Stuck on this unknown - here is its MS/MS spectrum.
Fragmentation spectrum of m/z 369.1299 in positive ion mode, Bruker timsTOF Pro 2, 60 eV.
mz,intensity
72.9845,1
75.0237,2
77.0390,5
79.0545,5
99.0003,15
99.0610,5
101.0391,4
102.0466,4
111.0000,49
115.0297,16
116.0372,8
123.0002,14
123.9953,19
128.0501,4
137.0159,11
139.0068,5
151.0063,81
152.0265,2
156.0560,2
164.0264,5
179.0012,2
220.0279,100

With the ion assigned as [M+H]+, the free molecule has mass 369.1299 - 1.0073 = 368.1226.
Got 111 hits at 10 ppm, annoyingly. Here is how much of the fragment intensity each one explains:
C13H20F3N4O3P +0.3 ppm, 100%
C15H18F2N6OS -1.3 ppm, 100%
C17H19ClF2N4O +2.9 ppm, 100%
C16H19F2N4O2P +3.4 ppm, 100%
Fragments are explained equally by C17H19ClF2N4O and C13H20F3N4O3P; identified formula C17H19ClF2N4O (+2.9 ppm, RDBE 9).
Major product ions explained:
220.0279 C10H7ClN3O+, loss of C7H13F2N
111.0000 C6H4Cl+, loss of C11H16F2N4O
99.0610 C6H8F+, loss of C11H12ClFN4O
79.0545 C6H7+, loss of C11H13ClF2N4O
77.0390 C6H5+, loss of C11H15ClF2N4O; phenyl
Taken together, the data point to Cc1nn(-c2cccc(Cl)c2)nc1C(=O)N(C)C1CCC(F)(F)CC1 (C17H19ClF2N4O).
